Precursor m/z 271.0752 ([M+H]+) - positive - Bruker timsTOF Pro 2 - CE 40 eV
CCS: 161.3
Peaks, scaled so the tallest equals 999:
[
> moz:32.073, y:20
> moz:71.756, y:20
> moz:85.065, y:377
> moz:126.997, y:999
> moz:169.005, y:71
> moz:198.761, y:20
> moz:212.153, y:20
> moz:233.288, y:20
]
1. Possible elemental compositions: C11H14N2O4S (+1.8 ppm), C6H9F3N6O3 (-3.3 ppm), C6H15ClN6O2S (+5.0 ppm), C8H12F2N2O6 (+5.9 ppm); 39 CHNOPSFCl formulas within 10 ppm
2. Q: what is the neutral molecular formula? C11H14N2O4S
3. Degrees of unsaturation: 6
4. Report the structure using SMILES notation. COC1CC(OC(=O)c2csc(NC(C)=O)n2)C1
